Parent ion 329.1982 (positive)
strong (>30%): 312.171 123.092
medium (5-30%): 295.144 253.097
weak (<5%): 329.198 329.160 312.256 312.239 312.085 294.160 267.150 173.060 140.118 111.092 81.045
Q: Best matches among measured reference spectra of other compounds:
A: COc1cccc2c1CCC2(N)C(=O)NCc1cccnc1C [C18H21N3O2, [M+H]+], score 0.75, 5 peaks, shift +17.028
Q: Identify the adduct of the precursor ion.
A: [M+H]+
Q: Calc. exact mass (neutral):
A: 328.1899
Q: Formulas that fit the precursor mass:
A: C11H24N10S (+0.9 ppm), C18H24N4O2 (+3.0 ppm), C10H29ClN8S (-4.6 ppm), C15H28ClF3N2 (+4.9 ppm); 14 CHNOPSFCl formulas within 5 ppm
Q: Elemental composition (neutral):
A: C18H24N4O2
Q: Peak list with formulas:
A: 312.171 C18H22N3O2+, 253.097 C15H13N2O2+, 123.092 C7H11N2+
Q: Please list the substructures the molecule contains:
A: amide; methoxy; primary amine; benzene ring; pyrazole
Q: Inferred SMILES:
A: COc1cccc2c1CCC2(N)C(=O)NCc1ccn(C(C)C)n1
Q: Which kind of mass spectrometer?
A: Orbitrap ID-X
Q: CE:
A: 15% (normalized)
